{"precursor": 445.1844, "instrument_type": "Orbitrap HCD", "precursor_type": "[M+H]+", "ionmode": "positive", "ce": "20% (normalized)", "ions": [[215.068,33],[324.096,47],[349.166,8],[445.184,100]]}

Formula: C23H23F3N4O2
What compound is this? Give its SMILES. COc1ccc(C2CC(C(F)(F)F)n3ncc(C(=O)NCCc4ccccc4)c3N2)cc1
